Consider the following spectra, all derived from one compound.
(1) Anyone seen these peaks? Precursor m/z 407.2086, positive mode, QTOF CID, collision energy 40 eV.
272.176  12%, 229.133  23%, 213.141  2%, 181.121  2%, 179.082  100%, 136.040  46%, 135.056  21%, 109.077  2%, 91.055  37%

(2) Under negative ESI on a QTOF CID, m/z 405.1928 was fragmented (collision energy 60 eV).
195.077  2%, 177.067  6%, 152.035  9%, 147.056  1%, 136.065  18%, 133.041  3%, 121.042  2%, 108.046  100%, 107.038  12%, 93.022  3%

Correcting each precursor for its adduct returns 406.2013 from 407.2086 as [M+H]+, 406.2001 from 405.1928 as [M-H]-.
formula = C23H26N4O3
fragments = from the [M-H]- precursor, 177.067 C9H9N2O2-; 136.065 C7H8N2O-; 133.041 C7H5N2O-; 108.046 C6H6NO-
smiles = Cc1cc(=O)c(C(=O)N2CCOCC2c2c(C)nn(Cc3ccccc3)c2C)c[nH]1
